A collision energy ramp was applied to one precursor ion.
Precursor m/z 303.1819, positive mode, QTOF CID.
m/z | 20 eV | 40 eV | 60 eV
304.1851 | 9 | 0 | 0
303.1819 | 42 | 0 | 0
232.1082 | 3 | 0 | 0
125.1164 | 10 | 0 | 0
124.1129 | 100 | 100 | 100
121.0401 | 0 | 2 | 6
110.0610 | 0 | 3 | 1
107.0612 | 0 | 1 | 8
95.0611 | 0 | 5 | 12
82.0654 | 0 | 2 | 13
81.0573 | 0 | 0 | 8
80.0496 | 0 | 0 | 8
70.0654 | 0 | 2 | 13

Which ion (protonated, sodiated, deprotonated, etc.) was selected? [M+H]+
Which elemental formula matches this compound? C16H22N4O2
Suggested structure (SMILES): O=C(CNC(=O)C(C1CC1)N1CCCC1)Nc1cccnc1
